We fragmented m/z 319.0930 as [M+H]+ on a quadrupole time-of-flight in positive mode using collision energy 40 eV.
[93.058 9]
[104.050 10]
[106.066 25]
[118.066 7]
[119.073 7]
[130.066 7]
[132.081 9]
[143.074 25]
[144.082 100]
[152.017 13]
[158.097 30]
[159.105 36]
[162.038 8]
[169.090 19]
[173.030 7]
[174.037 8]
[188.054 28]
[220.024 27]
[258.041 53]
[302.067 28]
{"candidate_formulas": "C21H12F2O (+0.3 ppm), C8H20ClFN6S2 (-1.9 ppm), C13H16F2N2O3S (+2.4 ppm), C11H21F2O4PS (-2.8 ppm), C10H12F2N6O4 (-9.7 ppm); 72 CHNOPSFCl formulas within 10 ppm", "formula": "C13H16F2N2O3S", "fragments": "302.067 C13H14F2NO3S+; 258.041 C11H10F2NO2S+; 220.024 C8H8F2NO2S+; 188.054 C8H11FNOS+; 174.037 C10H8NS+; 159.105 C11H13N+; 158.097 C11H12N+; 132.081 C9H10N+", "neutral_losses": "H3N (ammonia) to 302.067", "smiles": "NC(=O)CC1CCN(c2ccccc2S(=O)(=O)C(F)F)C1", "name": "2-[1-(2-difluoromethanesulfonylphenyl)pyrrolidin-3-yl]acetamide"}
